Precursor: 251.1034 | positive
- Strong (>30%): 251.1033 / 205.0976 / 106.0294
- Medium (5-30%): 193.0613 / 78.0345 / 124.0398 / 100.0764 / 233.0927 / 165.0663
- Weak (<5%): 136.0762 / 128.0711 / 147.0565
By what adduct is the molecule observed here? [M+H]+. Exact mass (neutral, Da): 250.0954. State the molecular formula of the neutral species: C12H14N2O4. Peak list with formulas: 205.0976 C11H13N2O2+, 193.0613 C9H9N2O3+, 106.0294 C6H4NO+. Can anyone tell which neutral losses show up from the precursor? CH2O2 (formic acid (or H2O + CO)) to 205.0976. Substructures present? carboxylic acid; amide; pyridine; morpholine. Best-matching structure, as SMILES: CC1CN(C(=O)c2ccccn2)CC(C(=O)O)O1. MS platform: Bruker timsTOF Pro 2. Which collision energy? 20 eV. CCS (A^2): 151.2.
